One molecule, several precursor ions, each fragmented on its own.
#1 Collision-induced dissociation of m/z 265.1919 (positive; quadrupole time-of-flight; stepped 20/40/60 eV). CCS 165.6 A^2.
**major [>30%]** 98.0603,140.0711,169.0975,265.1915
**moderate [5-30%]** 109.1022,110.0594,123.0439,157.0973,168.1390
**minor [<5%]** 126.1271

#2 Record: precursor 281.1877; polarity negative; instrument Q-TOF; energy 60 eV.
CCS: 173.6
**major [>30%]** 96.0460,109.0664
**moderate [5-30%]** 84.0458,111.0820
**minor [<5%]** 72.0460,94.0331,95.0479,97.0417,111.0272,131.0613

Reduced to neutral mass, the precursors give 282.1952 from 265.1919 as [M+H-H2O]+; 282.1950 from 281.1877 as [M-H]-.
Question: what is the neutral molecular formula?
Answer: C15H26N2O3
Question: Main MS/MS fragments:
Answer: from the [M+H-H2O]+ precursor, 169.0975 C8H13N2O2+, 157.0973 C7H13N2O2+, 140.0711 C7H10NO2+, 109.1022 C8H13+, 98.0603 C5H8NO+
Question: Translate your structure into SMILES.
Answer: CC1(C)CCCC1(O)CNC(=O)CC1CCCC(=O)N1
